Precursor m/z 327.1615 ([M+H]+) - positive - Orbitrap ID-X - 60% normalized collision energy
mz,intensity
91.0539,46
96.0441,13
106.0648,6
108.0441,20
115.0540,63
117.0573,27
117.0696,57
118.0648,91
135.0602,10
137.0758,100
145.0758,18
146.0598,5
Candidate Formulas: C18H19FN4O (-0.2 ppm), C14H24F2O6 (+0.4 ppm), C8H17F3N10O (+1.0 ppm), C15H20F2N4O2 (-3.7 ppm); 20 CHNOPSFCl formulas within 5 ppm
Formula: C18H19FN4O
Smiles: Cc1cc(F)ccc1C(C)n1cc(CC(O)c2ccccn2)nn1
